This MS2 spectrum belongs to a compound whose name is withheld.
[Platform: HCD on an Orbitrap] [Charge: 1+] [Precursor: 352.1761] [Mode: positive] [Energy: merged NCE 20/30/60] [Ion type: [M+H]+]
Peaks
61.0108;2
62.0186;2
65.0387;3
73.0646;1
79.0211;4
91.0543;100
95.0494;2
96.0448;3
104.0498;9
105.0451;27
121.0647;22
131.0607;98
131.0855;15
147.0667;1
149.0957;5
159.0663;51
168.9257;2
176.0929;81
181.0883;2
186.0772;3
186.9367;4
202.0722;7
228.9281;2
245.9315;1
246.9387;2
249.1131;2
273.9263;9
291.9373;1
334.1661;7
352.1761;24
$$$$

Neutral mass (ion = [M+H]+): 352.1761 - 1.0073 = 351.1688 Da.
At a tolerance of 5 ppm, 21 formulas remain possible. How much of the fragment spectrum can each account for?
C14H22ClN9 +0.4 ppm, 90%
C14H21F4N5O +1.7 ppm, 42%
C19H21N5O2 -2.0 ppm, 94%
C10H23FN9O2P -2.3 ppm, 42%
C17H20F3N5 +5.0 ppm, 83%
C19H21N5O2 accounts for m/z 334.1661 as C19H20N5O+, something the runner-up C14H22ClN9 cannot do.
Fragment-based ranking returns C19H21N5O2; error = -2.0 ppm, RDBE = 12.
With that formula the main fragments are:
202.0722 C9H8N5O+, loss of C10H14O
176.0929 C8H10N5+, loss of C11H12O2
159.0663 C8H7N4+, loss of C11H15NO2
131.0855 C10H11+, loss of C9H11N5O2
91.0543 C7H7+, loss of C12H15N5O2; benzyl/tropylium
For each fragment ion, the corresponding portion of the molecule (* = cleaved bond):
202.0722 *C(=O)NCc1nc(-c2ccccn2)n[nH]1
176.0929 *NCc1nc(-c2ccccn2)n[nH]1
159.0663 *Cc1nc(-c2ccccn2)n[nH]1
131.0855 *C(*)(C)CCc1ccccc1
Compound: CC(O)(CCc1ccccc1)C(=O)NCc1nc(-c2ccccn2)n[nH]1; Formula: C19H21N5O2
